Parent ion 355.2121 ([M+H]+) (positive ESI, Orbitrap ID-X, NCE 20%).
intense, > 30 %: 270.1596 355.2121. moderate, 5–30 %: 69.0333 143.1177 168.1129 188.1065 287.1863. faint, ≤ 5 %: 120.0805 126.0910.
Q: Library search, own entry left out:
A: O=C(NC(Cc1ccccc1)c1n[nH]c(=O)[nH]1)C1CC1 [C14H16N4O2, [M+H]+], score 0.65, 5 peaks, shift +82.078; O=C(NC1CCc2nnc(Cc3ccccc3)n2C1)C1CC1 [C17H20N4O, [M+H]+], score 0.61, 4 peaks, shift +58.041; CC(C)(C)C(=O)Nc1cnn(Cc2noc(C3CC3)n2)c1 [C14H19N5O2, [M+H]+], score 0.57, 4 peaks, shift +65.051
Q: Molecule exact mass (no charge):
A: 354.2056
Q: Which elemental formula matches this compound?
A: C20H26N4O2
Q: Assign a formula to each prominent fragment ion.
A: 287.1863 C16H23N4O+, 270.1596 C16H20N3O+, 188.1065 C12H14NO+, 168.1129 C8H14N3O+, 120.0805 C8H10N+, 69.0333 C4H5O+
Q: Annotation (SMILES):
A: O=C(NC(Cc1ccccc1)c1nnc(N2CCCCCC2)o1)C1CC1
